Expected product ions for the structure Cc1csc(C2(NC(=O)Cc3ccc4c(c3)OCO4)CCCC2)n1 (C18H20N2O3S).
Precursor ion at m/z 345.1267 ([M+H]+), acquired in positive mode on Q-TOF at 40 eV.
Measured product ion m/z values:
Minor	112.0215 [C5H6NS+]; 138.0378 [C7H8NS+]; 164.0533 [C9H10NS+]
Intermediate	100.0217 [C4H6NS+]; 135.0444 [C8H7O2+]; 168.0659
Dominant	166.0692 [C9H12NS+]
